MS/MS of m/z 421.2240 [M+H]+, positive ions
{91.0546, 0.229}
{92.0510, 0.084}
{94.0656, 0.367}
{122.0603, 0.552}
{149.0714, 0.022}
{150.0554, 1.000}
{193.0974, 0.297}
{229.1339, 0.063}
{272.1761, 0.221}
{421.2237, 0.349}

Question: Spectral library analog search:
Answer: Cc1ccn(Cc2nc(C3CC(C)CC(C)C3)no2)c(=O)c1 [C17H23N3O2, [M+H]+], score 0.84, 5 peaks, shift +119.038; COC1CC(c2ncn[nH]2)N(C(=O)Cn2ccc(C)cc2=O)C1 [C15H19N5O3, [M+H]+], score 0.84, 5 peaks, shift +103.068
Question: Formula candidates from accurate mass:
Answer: C24H28N4O3 (+1.4 ppm), C12H28F4N10S (+2.9 ppm), C16H35F2N2O6P (-8.0 ppm); 102 CHNOPSFCl formulas within 10 ppm
Question: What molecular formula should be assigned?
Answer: C24H28N4O3
Question: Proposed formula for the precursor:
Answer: C24H29N4O3+
Question: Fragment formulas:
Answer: 150.0554 C8H8NO2+; 122.0603 C7H8NO+; 94.0656 C6H8N+
Question: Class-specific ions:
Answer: 91.0546 = benzyl/tropylium
Question: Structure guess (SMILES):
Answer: Cc1ccn(CC(=O)N2CCOCC2c2c(C)nn(Cc3ccccc3)c2C)c(=O)c1
Question: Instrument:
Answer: Bruker timsTOF Pro 2
Question: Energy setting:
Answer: stepped 20/40/60 eV
Question: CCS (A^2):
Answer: 195.9
